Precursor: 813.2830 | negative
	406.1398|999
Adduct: [2M-H]-
Formula: C20H20F3N3O3
Instrument: Bruker timsTOF Pro 2
Collision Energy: 40 eV
Ccs: 266.2
